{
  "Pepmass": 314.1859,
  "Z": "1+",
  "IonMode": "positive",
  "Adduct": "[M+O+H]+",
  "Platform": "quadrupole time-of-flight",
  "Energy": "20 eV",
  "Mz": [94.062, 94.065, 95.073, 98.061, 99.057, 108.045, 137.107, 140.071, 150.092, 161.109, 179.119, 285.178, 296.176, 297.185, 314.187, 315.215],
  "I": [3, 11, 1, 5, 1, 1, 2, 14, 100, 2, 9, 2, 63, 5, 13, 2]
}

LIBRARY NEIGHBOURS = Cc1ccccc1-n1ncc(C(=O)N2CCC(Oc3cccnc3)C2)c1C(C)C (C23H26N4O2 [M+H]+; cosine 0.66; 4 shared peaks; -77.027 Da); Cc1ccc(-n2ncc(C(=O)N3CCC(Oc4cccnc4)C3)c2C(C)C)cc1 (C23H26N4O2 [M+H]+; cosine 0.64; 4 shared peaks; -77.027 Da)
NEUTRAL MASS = 297.1841
CANDIDATE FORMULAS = C18H23N3O (-1.4 ppm), C16H28NO2P (-6.9 ppm), C10H24FN5O4 (+8.3 ppm); 14 CHNOPSFCl formulas within 10 ppm
FORMULA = C18H23N3O
PRECURSOR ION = C18H24N3O2+
NEUTRAL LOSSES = H2O (water) to 296.176
GROUPS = amide, tertiary amine, benzene ring, pyrrolidine
SMILES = Cn1cccc1C1CCCN1CCC(=O)Nc1ccccc1
